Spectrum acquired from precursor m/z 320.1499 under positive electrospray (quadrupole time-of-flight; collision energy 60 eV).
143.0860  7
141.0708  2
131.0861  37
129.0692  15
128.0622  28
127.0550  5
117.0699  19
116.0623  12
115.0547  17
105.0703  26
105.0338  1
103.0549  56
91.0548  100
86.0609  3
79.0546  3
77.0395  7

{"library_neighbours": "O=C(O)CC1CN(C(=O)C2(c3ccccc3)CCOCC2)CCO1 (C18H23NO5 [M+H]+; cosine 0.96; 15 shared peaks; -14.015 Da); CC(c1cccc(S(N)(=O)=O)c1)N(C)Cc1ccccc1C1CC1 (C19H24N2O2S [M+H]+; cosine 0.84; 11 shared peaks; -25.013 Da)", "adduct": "[M+H]+", "formula": "C17H21NO5", "smiles": "O=C(O)C1CN(C(=O)C2(c3ccccc3)CCOCC2)CCO1"}
